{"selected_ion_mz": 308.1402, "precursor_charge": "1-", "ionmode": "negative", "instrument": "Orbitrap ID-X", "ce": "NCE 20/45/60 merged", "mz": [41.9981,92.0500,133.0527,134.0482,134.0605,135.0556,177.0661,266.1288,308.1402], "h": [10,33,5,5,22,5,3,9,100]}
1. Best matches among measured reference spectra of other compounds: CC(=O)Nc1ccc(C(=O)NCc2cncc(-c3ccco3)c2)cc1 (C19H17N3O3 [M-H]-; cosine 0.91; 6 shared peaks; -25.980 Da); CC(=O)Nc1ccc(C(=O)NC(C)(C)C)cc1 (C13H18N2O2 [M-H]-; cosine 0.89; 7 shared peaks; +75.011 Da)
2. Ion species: [M-H]-
3. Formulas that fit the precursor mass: C18H19N3O2 (-0.8 ppm), C9H21FN7O2P (-1.2 ppm), C11H19N9S (-3.0 ppm), C13H19F4N3O (+3.4 ppm), C15H20FN3O3 (-4.5 ppm); 14 CHNOPSFCl formulas within 5 ppm
4. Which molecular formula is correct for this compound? C18H19N3O2
5. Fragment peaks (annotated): 266.1288 C16H16N3O-; 177.0661 C9H9N2O2-; 135.0556 C7H7N2O-; 134.0605 C8H8NO-; 134.0482 C7H6N2O-; 133.0527 C8H7NO-; 92.0500 C6H6N-; 41.9981 CNO-
6. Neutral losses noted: C2H2O (ketene) to 266.1288
7. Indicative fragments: 41.9981 = cyanate
8. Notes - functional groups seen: amide, benzene ring, pyridine
9. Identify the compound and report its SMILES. CC(=O)Nc1ccc(C(=O)NCc2ccc(C3CC3)nc2)cc1
